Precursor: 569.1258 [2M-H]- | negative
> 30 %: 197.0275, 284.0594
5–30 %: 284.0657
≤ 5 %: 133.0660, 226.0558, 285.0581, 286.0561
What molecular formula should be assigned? C12H15NO5S
Main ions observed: 284.0594 C12H14NO5S-, 197.0275 C9H9O3S-
RDBE: 6
Structure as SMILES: CC1Cc2cc(S(=O)(=O)N(C)CC(=O)O)ccc2O1
MS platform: Bruker timsTOF Pro 2
Energy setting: 40 eV
CCS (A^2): 218.4
